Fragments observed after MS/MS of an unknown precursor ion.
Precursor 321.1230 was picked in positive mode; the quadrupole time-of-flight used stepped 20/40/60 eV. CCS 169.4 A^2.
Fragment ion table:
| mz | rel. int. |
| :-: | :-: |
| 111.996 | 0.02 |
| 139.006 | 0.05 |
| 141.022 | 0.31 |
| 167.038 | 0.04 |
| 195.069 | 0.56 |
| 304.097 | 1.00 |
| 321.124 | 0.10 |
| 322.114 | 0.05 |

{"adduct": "[M+H]+", "formula": "C14H17ClN6O", "smiles": "n1(C2CCN(c3ccncc3Cl)CC2)cnc(C(N)=O)c1N"}
